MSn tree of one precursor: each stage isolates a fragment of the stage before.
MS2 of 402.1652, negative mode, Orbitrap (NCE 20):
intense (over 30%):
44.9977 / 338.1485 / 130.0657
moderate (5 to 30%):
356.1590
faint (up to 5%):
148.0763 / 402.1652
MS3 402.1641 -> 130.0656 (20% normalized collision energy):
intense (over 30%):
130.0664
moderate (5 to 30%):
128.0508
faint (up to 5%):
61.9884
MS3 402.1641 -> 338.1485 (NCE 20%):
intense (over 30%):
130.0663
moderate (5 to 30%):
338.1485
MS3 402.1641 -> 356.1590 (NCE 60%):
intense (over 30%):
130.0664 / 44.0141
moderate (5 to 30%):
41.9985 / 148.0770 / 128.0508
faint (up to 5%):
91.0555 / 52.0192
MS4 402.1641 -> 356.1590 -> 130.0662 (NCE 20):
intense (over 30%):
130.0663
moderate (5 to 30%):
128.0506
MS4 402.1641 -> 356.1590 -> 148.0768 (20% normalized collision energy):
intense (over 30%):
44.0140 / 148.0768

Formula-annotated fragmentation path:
C18H23F3N3O4- -(C9H15F3N2O4)-> C9H8N-
C18H23F3N3O4- -(CH4O3)-> C17H19F3N3O-
C18H23F3N3O4- -(CH2O2)-> C17H21F3N3O2- -(C8H13F3N2O2)-> C9H8N-
C18H23F3N3O4- -(CH2O2)-> C17H21F3N3O2- -(C8H11F3N2O)-> C9H10NO-
- Precursor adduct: [M+HCOO]-
- Molecular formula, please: C17H22F3N3O2
- Canonical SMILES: O=C(NCC1CCN(CC(F)(F)F)C1)NC1c2ccccc2CC1O
